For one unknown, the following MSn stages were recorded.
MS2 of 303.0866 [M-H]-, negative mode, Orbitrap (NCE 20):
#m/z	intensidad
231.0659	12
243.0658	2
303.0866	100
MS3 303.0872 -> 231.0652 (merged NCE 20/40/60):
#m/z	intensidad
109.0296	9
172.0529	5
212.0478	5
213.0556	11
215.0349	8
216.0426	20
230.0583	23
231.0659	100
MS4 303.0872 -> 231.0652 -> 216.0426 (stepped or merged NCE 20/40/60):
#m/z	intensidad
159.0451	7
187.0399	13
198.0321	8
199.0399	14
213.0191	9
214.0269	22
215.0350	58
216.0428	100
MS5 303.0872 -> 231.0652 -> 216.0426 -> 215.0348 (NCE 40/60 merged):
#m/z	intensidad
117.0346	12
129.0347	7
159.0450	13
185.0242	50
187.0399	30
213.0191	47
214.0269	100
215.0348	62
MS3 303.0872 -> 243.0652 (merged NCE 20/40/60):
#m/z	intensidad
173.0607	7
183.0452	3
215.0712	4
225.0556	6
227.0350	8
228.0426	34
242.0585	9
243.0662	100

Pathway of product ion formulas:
C16H15O6- -(C3H4O2)-> C13H11O4- -(CH3)-> C12H8O4- -(H)-> C12H7O4-
C16H15O6- -(C2H4O2)-> C14H11O4-
FORMULA	C16H16O6
SMILES	OCC1(O)COc2cc(O)ccc2-c2cc(O)c(O)cc2C1
NAME	(R)-7-(Hydroxymethyl)-7,8-dihydro-6H-dibenzo[b,d]oxocine-3,7,10,11-tetraol
MAIN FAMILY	Fabaceae
